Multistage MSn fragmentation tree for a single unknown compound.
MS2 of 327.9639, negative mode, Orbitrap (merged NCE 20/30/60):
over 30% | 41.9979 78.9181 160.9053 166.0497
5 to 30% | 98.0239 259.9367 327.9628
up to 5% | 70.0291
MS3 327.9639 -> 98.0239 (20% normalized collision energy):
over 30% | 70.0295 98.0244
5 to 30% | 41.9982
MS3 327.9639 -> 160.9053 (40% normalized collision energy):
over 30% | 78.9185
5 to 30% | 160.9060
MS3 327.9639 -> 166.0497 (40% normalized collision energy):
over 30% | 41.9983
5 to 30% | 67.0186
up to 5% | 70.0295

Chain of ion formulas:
C12H11BrNO3S- -(C8H7BrOS)-> C4H4NO2-
C12H11BrNO3S- -(C4H3BrS)-> C8H8NO3-
Precursor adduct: [M-H]-
Which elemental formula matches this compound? C12H12BrNO3S
Assigned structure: CC(O)(CNC(=O)c1cc(Br)cs1)c1ccco1
